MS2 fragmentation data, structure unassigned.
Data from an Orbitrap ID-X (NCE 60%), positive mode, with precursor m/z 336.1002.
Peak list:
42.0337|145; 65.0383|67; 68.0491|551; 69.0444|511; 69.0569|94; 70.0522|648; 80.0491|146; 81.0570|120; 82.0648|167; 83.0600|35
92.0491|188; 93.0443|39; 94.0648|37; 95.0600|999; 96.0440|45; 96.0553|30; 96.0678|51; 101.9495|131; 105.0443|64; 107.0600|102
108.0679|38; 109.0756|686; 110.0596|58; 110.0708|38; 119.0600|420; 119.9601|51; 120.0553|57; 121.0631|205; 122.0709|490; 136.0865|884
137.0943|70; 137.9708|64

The [M+H]+ assignment implies a neutral mass of 336.1002 - 1.0073 = 335.0929 Da.
Elemental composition C15H17N3O4S (-3.1 ppm, RDBE 9), picked from 36 formulas within 5 ppm.
Interpreting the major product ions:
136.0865 C7H10N3+, loss of C8H8O4S
122.0709 C6H8N3+, loss of C9H10O4S
121.0631 C6H7N3+, loss of C9H11O4S
119.0600 C7H7N2+, loss of C8H11NO4S
109.0756 C6H9N2+, loss of C9H9NO4S
95.0600 C5H7N2+, loss of C10H11NO4S
92.0491 C6H6N+, loss of C9H12N2O4S
Output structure Cn1cc(NS(=O)(=O)c2ccc(CC(=O)O)cc2)c(C2CC2)n1, formula C15H17N3O4S.
